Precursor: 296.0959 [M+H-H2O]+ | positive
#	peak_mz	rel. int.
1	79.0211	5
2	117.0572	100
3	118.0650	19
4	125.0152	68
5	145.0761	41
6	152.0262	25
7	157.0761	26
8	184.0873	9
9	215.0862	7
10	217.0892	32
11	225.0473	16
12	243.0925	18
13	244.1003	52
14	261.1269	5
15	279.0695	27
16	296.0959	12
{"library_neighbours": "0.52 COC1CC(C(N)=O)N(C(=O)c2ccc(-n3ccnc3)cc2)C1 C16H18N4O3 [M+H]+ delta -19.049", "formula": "C17H16ClN3O", "diagnostic_ions": "125.0152 = chlorobenzyl", "class": "Diphenylmethanes", "groups": "alcohol, primary amine, benzene ring, pyrazole, aryl chloride", "smiles": "NCC(O)(c1ccc(Cl)cc1)c1ccc(-c2cn[nH]c2)cc1", "instrument": "Orbitrap ID-X", "collision_energy": "NCE 45"}
